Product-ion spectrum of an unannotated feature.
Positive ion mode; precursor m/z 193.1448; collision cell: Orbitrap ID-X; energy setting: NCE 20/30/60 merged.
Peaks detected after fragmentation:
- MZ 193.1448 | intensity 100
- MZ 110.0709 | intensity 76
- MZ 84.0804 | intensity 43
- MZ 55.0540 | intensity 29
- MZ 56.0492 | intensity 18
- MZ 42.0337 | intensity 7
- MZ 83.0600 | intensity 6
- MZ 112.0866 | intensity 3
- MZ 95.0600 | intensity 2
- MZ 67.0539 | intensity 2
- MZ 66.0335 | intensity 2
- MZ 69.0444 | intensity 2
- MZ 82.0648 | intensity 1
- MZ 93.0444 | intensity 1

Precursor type [M+H]+; M(neutral) = 193.1448 - 1.0073 = 192.1375 Da.
C10H16N4 (+0.1 ppm, RDBE 5) is the single formula within the 5 ppm limit.
Taking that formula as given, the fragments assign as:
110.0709 C5H8N3+, loss of C5H9N
84.0804 C5H10N+, loss of C5H7N3; tetrahydropyridinium (piperidine type)
83.0600 C4H7N2+, loss of C6H10N2
56.0492 C3H6N+, loss of C7H11N3
55.0540 C4H7+, loss of C6H10N4
42.0337 C2H4N+, loss of C8H13N3
Fragments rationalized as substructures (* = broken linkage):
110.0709 *Nc1cc(C)ncn1
84.0804 *C1CCNCC1
Result: 6-methyl-N-(piperidin-4-yl)pyrimidin-4-amine | C10H16N4 | Cc1cc(NC2CCNCC2)ncn1
